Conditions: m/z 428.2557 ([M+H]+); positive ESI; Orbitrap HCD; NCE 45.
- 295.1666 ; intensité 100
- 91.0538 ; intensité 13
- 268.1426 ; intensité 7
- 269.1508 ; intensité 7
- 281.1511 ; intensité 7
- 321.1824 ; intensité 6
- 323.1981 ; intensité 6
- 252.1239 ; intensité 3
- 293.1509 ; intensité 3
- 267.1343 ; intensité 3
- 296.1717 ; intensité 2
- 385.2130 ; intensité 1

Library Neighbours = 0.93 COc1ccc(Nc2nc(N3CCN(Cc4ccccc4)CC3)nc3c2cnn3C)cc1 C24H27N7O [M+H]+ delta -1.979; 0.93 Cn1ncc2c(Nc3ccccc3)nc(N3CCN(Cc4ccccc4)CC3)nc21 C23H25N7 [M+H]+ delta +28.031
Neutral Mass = 427.2484
Formula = C25H29N7
Precursor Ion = C25H30N7+
Fragments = 323.1981 C18H23N6+; 321.1824 C18H21N6+; 295.1666 C16H19N6+; 281.1511 C15H17N6+; 269.1508 C14H17N6+; 268.1426 C14H16N6+; 252.1239 C14H14N5+; 91.0538 C7H7+
Diagnostic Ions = 91.0538 = benzyl/tropylium
Smiles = c1cccc(CN2CCN(c3nc(Nc4ccc(C)c(C)c4)c4cnn(C)c4n3)CC2)c1
